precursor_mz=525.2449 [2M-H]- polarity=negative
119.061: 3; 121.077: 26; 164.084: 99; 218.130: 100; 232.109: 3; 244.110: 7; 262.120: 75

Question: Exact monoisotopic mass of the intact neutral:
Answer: 263.1270
Question: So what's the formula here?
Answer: C13H17N3O3
Question: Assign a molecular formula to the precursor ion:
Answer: C26H33N6O6-
Question: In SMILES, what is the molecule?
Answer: O=C(O)C1CCN(C(=O)c2n[nH]c3c2CCCC3)C1
Question: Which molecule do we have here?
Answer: 1-(4,5,6,7-tetrahydro-1H-indazole-3-carbonyl)pyrrolidine-3-carboxylic acid
Question: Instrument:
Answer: Bruker timsTOF Pro 2
Question: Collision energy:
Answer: 60 eV
Question: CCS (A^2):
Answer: 229.1
